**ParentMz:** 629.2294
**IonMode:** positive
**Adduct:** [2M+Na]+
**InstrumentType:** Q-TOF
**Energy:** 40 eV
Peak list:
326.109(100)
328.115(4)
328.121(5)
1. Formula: C13H16F3N3O2
2. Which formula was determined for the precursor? C26H32F6N6NaO4+
3. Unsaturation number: 6
